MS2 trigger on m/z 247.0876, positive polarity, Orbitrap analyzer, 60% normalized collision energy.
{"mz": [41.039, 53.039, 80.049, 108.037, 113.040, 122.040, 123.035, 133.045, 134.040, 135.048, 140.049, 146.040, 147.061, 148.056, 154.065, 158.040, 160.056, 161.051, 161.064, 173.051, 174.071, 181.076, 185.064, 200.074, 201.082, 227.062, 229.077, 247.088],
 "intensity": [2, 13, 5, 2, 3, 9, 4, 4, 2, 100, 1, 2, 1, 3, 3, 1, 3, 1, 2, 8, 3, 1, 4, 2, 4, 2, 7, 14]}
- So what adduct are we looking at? [M+H]+
- Neutral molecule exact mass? 246.0805
- Give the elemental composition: C13H11FN2O2
- Assign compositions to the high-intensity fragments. 229.077 C13H10FN2O+; 201.082 C12H10FN2+; 185.064 C12H8FN+; 173.051 C10H6FN2+
- Suggested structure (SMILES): O=C(O)c1nn(-c2ccccc2F)c2c1CCC2
